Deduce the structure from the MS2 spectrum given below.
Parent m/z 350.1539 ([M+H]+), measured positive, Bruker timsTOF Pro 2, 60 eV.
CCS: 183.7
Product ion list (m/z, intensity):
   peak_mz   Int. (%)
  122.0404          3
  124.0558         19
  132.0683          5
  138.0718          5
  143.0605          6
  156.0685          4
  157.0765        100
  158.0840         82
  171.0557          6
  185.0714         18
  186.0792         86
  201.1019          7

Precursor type [M+H]+; M(neutral) = 350.1539 - 1.0073 = 349.1466 Da.
Of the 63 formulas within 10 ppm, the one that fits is C17H23N3O3S (+1.7 ppm, RDBE 8).
So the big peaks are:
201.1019 C12H13N2O+, loss of C5H11NO2S
186.0792 C11H10N2O+, loss of C6H14NO2S
185.0714 C11H9N2O+, loss of C6H15NO2S
158.0840 C10H10N2+, loss of C7H14NO3S
157.0765 C10H9N2+, loss of C7H15NO3S
Identified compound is N-[(3-methoxyphenyl)(1-methyl-1H-imidazol-2-yl)methyl]pent-4-ene-1-sulfonamide; C17H23N3O3S; c1cnc(C(NS(=O)(=O)CCCC=C)c2cccc(OC)c2)n1C
Spatial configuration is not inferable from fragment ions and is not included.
